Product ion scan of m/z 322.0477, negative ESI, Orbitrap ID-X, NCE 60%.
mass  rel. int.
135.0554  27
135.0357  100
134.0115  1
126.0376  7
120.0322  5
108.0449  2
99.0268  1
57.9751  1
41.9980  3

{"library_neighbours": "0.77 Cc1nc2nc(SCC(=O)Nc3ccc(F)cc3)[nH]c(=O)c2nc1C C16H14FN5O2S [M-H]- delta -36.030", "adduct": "[M-H]-", "candidate_formulas": "C8H19ClFN3O3S2 (+2.9 ppm), C14H14FN3OS2 (-3.9 ppm), C11H10ClN7O3 (+5.0 ppm); 39 CHNOPSFCl formulas within 5 ppm", "formula": "C14H14FN3OS2", "precursor_ion": "C14H13FN3OS2-", "smiles": "Cc1sc(NC(=S)Nc2ccc(F)cc2)c(C(N)=O)c1C"}
